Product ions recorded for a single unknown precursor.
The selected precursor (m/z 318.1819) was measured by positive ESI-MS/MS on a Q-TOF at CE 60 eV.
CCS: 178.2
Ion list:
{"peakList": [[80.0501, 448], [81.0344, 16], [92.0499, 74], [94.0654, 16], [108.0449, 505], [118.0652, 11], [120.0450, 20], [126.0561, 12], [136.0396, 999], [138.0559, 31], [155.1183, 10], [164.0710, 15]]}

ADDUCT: [M+H]+
FORMULA: C17H23N3O3
SMILES: CCOc1nc(C)ccc1C(=O)N1CCCC2C(=O)N(C)CC21
NAME: (4aR,7aS)-1-(2-ethoxy-6-methylpyridine-3-carbonyl)-6-methyl-octahydro-1H-pyrrolo[3,4-b]pyridin-5-one
